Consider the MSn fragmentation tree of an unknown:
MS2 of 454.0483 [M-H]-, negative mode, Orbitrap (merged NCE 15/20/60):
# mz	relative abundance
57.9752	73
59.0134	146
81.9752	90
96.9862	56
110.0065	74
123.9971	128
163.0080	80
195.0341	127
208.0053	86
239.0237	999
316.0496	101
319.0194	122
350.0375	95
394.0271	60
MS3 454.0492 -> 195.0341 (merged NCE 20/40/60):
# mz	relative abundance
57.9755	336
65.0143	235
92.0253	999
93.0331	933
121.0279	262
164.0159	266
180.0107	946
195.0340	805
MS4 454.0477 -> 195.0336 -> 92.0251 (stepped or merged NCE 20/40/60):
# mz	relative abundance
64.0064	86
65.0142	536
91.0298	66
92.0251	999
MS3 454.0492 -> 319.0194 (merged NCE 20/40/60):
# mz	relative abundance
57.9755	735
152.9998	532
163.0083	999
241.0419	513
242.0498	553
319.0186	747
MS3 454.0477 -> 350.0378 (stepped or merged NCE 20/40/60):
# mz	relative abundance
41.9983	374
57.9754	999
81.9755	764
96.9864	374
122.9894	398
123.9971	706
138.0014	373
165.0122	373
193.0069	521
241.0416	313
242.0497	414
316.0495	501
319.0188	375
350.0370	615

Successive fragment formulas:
C16H16N5O7S2- -(C9H9NO6S)-> C7H7N4OS-
Which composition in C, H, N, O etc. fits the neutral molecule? C16H17N5O7S2. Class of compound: Organoheterocyclic compounds > Lactams > Beta lactams. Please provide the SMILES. Nc1nc(C(=NOC)C(=O)NC2C(=O)N3C(C(=O)O)=C(COC(C)=O)CSC23)cs1. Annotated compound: cefotaxime.
